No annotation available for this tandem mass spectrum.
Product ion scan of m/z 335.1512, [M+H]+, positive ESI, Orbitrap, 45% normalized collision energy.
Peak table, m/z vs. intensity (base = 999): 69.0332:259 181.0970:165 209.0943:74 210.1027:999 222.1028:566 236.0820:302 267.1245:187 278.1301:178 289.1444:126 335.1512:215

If [M+H]+ is correct, the neutral compound is 335.1512 - 1.0073 = 334.1439 Da.
Within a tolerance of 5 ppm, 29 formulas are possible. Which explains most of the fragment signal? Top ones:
C10H20FN8O2P +2.5 ppm, 100%
C19H18N4O2 +2.8 ppm, 100%
C9H16F2N10O2 +4.0 ppm, 100%
C11H22N6O4S +4.8 ppm, 100%
Rather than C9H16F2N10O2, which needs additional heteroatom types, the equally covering C19H18N4O2 is selected (+2.8 ppm, RDBE 13).
Fragments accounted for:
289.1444 C18H17N4+, loss of CH2O2
267.1245 C15H15N4O+, loss of C4H4O
236.0820 C14H10N3O+, loss of C5H9NO
222.1028 C14H12N3+, loss of C5H7NO2
210.1027 C13H12N3+, loss of C6H7NO2
209.0943 C13H11N3+, loss of C6H8NO2
69.0332 C4H5O+, loss of C15H14N4O
Answer: C19H18N4O2, O=C(CNC(=O)C1CC1)Nc1ccc(-n2cnc3ccccc32)cc1
